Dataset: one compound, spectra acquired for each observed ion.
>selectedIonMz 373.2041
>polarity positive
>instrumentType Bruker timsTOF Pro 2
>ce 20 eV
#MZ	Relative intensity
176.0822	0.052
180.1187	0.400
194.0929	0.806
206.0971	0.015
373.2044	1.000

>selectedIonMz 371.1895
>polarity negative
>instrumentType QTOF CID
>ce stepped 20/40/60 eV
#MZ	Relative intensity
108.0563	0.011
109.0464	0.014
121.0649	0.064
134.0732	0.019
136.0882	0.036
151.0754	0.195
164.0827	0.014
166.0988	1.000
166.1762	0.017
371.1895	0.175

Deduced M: 372.1968 from 373.2041 as [M+H]+; 372.1968 from 371.1895 as [M-H]-.
Formula:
C20H25FN4O2
Note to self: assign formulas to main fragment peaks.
from the [M-H]- precursor, 166.0988 C8H12N3O-; 136.0882 C7H10N3-
Which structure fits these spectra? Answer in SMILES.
c1(C2CCCO2)cc(NC(=O)N2CCCC2Cc2cccc(F)c2)n(C)n1
